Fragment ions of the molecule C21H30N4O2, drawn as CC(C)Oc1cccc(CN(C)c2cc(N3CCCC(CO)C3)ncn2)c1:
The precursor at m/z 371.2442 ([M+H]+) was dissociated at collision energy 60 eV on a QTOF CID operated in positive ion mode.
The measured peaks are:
big peaks (above 30% of base peak): 107.0496 [C7H7O+]
mid-size peaks (5-30%): 223.1555 [C11H19N4O+]	221.1404 [C11H17N4O+]	191.1295 [C10H15N4+]	163.0983 [C8H11N4+]	79.0541 [C6H7+]	77.0386 [C6H5+]
small peaks (below 5%): 329.1981 [C18H25N4O2+]	313.1666 [C17H21N4O2+]	243.1244 [C13H15N4O+]	151.0979 [C7H11N4+]	137.0822 [C6H9N4+]
